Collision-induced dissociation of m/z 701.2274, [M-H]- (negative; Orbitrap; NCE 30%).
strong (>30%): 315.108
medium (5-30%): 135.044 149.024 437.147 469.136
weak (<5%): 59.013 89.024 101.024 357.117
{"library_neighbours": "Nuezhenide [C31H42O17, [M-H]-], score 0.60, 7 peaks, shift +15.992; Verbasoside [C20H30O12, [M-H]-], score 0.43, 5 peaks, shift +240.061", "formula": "C31H42O18", "precursor_ion": "C31H41O18-", "class": "Lipids and lipid-like molecules / Saccharolipids", "np_class": "Terpenoids; Monoterpenoids; Secoiridoid monoterpenoids", "name": "Neonuezhenide", "smiles": "CC=C1C(OC2OC(CO)C(O)C(O)C2O)OC=C(C(=O)OC)C1CC(=O)OCC1OC(OCCc2ccc(O)c(O)c2)C(O)C(O)C1O"}
